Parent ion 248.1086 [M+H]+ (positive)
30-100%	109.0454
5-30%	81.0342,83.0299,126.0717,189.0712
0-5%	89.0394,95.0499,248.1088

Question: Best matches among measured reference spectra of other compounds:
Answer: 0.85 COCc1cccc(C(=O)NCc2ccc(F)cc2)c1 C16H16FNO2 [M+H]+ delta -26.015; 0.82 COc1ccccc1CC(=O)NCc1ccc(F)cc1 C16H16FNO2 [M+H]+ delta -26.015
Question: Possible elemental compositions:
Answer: C7H14FN7S (-0.9 ppm), C14H14FNO2 (+1.9 ppm), C11H15F2NO3 (-2.7 ppm), C14H17NOS (-7.1 ppm), C7H11F2N7O (+8.1 ppm); 13 CHNOPSFCl formulas within 10 ppm
Question: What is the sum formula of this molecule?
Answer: C14H14FNO2
Question: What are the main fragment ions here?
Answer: 126.0717 C7H9FN+, 109.0454 C7H6F+
Question: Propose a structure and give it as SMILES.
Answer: O=C(CCc1ccco1)NCc1ccccc1F
Question: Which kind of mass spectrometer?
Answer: Bruker timsTOF Pro 2
Question: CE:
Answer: 20/40/60 eV combined
Question: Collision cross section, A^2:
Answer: 155.4
